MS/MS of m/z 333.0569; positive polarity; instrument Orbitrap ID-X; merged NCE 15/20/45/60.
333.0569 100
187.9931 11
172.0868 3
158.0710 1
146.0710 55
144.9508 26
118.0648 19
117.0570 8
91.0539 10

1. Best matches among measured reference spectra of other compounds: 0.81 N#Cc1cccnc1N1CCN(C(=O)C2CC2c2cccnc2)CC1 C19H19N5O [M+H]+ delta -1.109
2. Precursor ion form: [M+H]+
3. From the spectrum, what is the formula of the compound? C15H13ClN4OS
4. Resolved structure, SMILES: O=C(NCCn1ccc(-c2ccncc2)n1)c1ccc(Cl)s1
